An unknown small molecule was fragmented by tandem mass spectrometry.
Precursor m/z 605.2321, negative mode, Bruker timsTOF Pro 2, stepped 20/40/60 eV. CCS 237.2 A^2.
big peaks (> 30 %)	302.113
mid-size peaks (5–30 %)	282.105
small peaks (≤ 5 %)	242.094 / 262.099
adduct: [2M-H]-
formula: C13H16F3N3O2
smiles: O=C(c1cncc(O)c1)N1CCCN(CC(F)(F)F)CC1
name: 5-[4-(2,2,2-trifluoroethyl)-1,4-diazepane-1-carbonyl]pyridin-3-ol
